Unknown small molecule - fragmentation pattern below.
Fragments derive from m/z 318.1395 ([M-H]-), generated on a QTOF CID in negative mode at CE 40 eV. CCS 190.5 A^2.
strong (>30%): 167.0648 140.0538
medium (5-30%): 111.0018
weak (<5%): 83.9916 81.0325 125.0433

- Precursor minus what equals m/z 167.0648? C7H9N3O
- What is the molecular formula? C15H21N5OS
- Which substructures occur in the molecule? urea, pyrazole, thiazole
- Candidate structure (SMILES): CC(C)n1ccc(NC(=O)Nc2nc3c(s2)CCC3(C)C)n1
- State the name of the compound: 1-{4,4-dimethyl-4H,5H,6H-cyclopenta[d][1,3]thiazol-2-yl}-3-[1-(propan-2-yl)-1H-pyrazol-3-yl]urea
